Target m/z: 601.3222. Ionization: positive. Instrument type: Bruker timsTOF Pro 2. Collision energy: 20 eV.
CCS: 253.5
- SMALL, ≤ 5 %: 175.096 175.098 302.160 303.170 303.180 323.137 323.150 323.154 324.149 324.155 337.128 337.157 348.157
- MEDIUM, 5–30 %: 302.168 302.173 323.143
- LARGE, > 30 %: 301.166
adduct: [2M+H]+
formula: C16H20N4O2
fragments: 301.166 C16H21N4O2+
smiles: Cn1cnc(-c2ccc(NC(=O)CC3CCCCO3)cc2)n1
